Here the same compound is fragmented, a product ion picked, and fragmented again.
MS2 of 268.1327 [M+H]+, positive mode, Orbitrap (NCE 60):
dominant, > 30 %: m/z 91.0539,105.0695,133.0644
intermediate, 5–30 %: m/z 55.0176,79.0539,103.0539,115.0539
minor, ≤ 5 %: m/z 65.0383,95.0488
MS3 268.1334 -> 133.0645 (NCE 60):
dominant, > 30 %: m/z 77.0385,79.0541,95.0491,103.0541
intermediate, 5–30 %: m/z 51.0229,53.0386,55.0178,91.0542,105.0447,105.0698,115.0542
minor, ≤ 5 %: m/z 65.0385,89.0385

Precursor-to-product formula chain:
C17H18NO2+ -(C8H9NO)-> C9H9O+
1. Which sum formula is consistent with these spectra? C17H17NO2
2. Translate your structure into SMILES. O=C(NCc1ccccc1)C1OCCc2ccccc21
3. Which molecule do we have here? N-benzyl-3,4-dihydro-1H-isochromene-1-carboxamide
